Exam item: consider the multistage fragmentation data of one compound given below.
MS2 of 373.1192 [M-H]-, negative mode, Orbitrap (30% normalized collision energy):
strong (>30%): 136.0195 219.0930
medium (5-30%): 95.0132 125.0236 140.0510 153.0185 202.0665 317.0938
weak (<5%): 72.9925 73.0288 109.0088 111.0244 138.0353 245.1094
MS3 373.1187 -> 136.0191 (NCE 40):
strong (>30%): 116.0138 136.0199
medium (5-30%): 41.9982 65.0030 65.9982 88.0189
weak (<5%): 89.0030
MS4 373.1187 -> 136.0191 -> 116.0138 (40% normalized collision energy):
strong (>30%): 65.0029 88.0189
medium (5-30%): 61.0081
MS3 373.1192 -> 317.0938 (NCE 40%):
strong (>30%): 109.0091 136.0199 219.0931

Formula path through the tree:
C19H18FN2O5- -(C3H4O)-> C16H14FN2O4-
Which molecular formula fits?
C19H19FN2O5
Q: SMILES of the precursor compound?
O=c1cc(CO)oc(CN2CCC(c3noc4cc(F)ccc34)CC2)c1O
